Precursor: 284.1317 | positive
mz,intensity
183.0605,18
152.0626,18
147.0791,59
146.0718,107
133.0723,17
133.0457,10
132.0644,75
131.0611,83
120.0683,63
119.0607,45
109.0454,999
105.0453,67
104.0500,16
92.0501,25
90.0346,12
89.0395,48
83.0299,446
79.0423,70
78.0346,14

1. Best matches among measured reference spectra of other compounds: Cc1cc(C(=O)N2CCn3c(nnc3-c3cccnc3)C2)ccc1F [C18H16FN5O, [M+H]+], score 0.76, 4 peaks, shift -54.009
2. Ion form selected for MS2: [M+H]+
3. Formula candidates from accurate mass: C12H15F2N5O (-0.2 ppm), C14H21NO3S (+0.7 ppm), C15H14FN5 (+3.9 ppm), C11H19F2NO5 (+4.6 ppm), C11H23Cl2N3O (+9.2 ppm); 21 CHNOPSFCl formulas within 10 ppm
4. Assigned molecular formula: C15H14FN5
5. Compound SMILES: Cc1nnnn1-c1cccc(NCc2ccccc2F)c1
6. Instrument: Bruker timsTOF Pro 2
7. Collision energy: 60 eV
